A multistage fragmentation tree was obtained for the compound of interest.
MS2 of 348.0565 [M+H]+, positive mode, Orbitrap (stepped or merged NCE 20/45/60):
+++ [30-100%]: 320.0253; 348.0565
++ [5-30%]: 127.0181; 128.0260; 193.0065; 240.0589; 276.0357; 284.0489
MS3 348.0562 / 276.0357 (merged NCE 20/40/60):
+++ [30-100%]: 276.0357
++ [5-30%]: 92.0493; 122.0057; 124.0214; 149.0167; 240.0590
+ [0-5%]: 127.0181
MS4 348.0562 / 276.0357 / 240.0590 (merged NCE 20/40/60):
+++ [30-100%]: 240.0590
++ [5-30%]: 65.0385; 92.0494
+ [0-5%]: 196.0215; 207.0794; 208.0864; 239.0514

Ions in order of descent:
C16H15ClN3O2S+, minus C3H4O2 gives C13H11ClN3S+, minus ClH gives C13H10N3S+
Formula	C16H14ClN3O2S
Smiles	CCOC(=O)c1sc2ncnc(Nc3ccc(Cl)cc3)c2c1C
